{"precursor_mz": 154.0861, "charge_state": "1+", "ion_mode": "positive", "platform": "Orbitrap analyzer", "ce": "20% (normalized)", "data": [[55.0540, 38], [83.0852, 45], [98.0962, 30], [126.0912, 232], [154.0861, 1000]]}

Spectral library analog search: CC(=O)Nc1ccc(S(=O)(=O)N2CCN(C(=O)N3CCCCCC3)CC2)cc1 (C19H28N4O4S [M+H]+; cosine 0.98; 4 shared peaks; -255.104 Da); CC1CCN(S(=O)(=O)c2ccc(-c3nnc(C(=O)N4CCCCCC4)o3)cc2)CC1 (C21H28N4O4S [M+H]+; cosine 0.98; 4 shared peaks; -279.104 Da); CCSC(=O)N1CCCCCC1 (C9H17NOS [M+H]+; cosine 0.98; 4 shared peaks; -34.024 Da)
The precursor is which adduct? [M+H-H2O]+
Formula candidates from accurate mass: C8H13NO3 (-0.9 ppm)
Suggest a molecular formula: C8H13NO3
Assigned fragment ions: 126.0912 C7H12NO+; 83.0852 C6H11+; 55.0540 C4H7+
What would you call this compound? 2-(2-oxoazepan-3-yl)acetic acid
Output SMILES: O=C(O)CC1CCCCNC1=O
